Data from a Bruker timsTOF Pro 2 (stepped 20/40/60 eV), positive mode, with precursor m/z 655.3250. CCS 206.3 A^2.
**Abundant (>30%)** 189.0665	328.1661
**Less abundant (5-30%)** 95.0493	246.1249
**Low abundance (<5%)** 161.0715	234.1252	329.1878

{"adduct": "[2M+H]+", "formula": "C18H21N3O3", "fragments": "328.1661 C18H22N3O3+; 189.0665 C10H9N2O2+; 95.0493 C6H7O+", "smiles": "CCN(Cc1occc1C)C(=O)c1ccc2c(c1)[nH]c(=O)n2CC"}
